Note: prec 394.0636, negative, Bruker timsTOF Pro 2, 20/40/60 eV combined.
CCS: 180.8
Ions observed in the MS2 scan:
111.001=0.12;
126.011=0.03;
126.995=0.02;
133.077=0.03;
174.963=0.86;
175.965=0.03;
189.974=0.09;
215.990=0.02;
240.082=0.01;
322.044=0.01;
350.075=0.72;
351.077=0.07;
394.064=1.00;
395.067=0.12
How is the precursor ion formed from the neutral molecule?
[M-H]-
Precursor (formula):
C17H17ClN3O4S-
Losses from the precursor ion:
CO2 (carbon dioxide) to 350.075
Anyone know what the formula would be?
C17H18ClN3O4S
RDB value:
10
functional_groups:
carboxylic acid, tertiary amine, sulfonamide, benzene ring, pyridine, piperazine, aryl chloride
Compound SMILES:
O=C(O)c1cccnc1CN1CCN(S(=O)(=O)c2cccc(Cl)c2)CC1
